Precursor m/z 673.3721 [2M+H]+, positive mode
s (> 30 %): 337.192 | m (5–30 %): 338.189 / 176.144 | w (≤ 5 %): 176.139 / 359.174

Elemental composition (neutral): C21H24N2O2. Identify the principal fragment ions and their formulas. 337.192 C21H25N2O2+; 176.144 C12H18N+. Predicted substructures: amide, benzene ring. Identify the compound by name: N-(4-phenylcyclohexyl)-2-(phenylformamido)acetamide. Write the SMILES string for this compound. O=C(CNC(=O)c1ccccc1)NC1CCC(c2ccccc2)CC1. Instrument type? Bruker timsTOF Pro 2. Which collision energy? 20 eV. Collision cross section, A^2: 264.7.
